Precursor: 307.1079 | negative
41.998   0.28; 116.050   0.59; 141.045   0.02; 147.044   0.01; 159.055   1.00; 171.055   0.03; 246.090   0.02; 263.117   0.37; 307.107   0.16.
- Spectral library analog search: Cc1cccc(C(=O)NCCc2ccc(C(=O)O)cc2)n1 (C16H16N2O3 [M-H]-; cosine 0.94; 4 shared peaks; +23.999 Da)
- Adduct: [M-H]-
- Monoisotopic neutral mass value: 308.1161
- Formula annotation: C18H16N2O3
- Assign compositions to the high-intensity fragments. 263.117 C17H15N2O-; 159.055 C9H7N2O-; 116.050 C8H6N-
- Does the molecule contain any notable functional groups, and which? carboxylic acid; amide; benzene ring; indole
- What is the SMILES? c1cccc(CC(NC(=O)c2cc3ccccc3[nH]2)C(=O)O)c1
- Identity: 1H-indole-2-carboxylic acid L-phenylalanine
- MS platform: Orbitrap ID-X
- Energy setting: merged NCE 20/30/60
